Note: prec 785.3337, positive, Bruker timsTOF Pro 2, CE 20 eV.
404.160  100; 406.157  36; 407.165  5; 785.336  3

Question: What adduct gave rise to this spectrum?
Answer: [2M+Na]+
Question: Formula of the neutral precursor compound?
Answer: C20H28ClNO4
Question: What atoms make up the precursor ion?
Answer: C40H56Cl2N2NaO8+
